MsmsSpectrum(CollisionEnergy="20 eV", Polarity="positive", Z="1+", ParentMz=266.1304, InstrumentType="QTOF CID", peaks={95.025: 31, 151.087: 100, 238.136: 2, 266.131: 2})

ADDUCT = [M+H-NH3]+
FORMULA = C13H19FN4O2
PRECURSOR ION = C13H17FN3O2+
FRAGMENTS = 151.087 C8H11N2O+, 95.025 C4H3N2O+
GROUPS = amide, pyrrolidine, pyrazole
SMILES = C1C(F)CN(C(=O)c2cnn(C(C)(C)C)c2)C1C(N)=O
